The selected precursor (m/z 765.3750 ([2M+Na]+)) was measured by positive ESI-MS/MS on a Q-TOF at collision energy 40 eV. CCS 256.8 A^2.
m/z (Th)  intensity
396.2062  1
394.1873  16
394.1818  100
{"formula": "C17H24F3N5O"}
